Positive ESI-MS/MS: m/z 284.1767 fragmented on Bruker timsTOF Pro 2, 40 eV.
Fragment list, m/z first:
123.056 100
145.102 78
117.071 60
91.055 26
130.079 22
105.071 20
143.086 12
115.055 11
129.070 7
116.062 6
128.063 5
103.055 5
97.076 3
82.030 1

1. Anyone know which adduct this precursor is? [M+H]+
2. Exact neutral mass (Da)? 283.1685
3. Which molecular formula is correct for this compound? C17H21N3O
4. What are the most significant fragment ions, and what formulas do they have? 145.102 C11H13+, 130.079 C10H10+, 123.056 C6H7N2O+, 117.071 C9H9+, 91.055 C7H7+
5. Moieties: amide; benzene ring; pyrazole
6. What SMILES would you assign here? Cc1nn(C)cc1C(=O)NCC1CCCc2ccccc21
